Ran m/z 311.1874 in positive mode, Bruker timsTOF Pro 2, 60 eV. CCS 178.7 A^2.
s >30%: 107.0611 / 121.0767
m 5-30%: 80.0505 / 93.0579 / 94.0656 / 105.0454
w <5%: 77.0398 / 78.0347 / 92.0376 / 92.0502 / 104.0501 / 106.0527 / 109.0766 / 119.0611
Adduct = [M+H]+
Formula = C18H22N4O
Name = 6-[({6-[methyl(propan-2-yl)amino]pyridin-3-yl}methyl)amino]-2,3-dihydro-1H-isoindol-1-one
Smiles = CC(C)N(C)c1ccc(CNc2ccc3c(c2)C(=O)NC3)cn1
